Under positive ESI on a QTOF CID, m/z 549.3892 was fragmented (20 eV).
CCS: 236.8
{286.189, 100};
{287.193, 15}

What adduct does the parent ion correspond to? [2M+Na]+
Deduce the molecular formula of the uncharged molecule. C15H25N3O
Note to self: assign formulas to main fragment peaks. 286.189 C15H25N3NaO+
